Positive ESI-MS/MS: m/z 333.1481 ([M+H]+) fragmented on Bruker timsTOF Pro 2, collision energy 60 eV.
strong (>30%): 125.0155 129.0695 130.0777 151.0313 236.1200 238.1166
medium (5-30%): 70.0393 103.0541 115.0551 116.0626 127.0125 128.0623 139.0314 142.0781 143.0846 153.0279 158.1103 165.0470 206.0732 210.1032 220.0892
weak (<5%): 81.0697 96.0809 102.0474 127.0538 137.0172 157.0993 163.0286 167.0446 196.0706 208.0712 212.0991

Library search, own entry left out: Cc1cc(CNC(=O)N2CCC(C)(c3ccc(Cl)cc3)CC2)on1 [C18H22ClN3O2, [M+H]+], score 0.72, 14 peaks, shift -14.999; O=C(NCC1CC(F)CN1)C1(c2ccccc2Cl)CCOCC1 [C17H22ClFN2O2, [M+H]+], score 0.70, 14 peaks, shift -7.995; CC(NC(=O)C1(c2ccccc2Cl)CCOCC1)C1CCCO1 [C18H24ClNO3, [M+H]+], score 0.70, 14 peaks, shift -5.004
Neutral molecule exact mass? 332.1404
What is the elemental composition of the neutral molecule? C17H21ClN4O
Inferred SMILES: CC(C(=O)N1CCC(C)(c2cccc(Cl)c2)CC1)n1cncn1
Known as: 1-[4-(3-chlorophenyl)-4-methylpiperidin-1-yl]-2-(1H-1,2,4-triazol-1-yl)propan-1-one
